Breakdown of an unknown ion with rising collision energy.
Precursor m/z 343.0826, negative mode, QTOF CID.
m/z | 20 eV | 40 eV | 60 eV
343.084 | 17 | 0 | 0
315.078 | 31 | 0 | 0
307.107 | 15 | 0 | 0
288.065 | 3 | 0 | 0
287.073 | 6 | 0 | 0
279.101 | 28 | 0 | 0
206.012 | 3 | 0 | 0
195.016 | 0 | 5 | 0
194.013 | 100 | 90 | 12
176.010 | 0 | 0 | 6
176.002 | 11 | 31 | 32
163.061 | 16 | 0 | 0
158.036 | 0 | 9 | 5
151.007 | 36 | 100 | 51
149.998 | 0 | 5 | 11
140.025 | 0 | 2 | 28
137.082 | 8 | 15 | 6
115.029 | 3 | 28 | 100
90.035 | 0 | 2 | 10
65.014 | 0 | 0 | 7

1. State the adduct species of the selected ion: [M-H]-
2. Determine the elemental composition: C14H13ClN8O
3. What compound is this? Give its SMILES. O=C(NCc1nc(C2CC2)n[nH]1)c1ccc(-n2cnnn2)cc1Cl
